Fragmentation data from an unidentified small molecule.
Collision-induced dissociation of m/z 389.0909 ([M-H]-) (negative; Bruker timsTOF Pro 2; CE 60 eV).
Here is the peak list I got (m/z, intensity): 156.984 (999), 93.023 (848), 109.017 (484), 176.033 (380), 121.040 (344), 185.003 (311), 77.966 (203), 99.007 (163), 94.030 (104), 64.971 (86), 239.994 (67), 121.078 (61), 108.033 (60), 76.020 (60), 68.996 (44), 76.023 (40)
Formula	C15H17F3N4O3S
Smiles	O=S(=O)(NCC1CCc2nccn2C1)c1ccc(OCC(F)(F)F)nc1
